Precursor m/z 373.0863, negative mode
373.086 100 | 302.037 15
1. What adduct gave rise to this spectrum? [M-H]-
2. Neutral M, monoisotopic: 374.0946
3. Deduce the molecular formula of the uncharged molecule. C18H16ClFN4O2
4. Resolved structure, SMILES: Nc1cc2c(Nc3ccc(F)c(Cl)c3)ncnc2cc1OC1CCOC1
5. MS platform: Orbitrap ID-X
6. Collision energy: NCE 20
